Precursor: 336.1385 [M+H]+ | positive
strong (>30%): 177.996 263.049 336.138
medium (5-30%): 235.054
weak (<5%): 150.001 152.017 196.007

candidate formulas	C8H23ClFN7O2S (+1.7 ppm), C16H21N3O3S (+2.6 ppm), C14H23F2N3S2 (+3.2 ppm), C16H21F4NS (-5.6 ppm), C10H21ClF3N5O2 (-7.1 ppm); 59 CHNOPSFCl formulas within 10 ppm
formula	C16H21N3O3S
fragments	263.049 C12H11N2O3S+, 235.054 C11H11N2O2S+, 177.996 C8H4NO2S+
smiles	CCN(CC(=O)NC(C)(C)C)C(=O)c1cnc(-c2ccco2)s1
instrument	Bruker timsTOF Pro 2
collision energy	20 eV
ccs	182.1
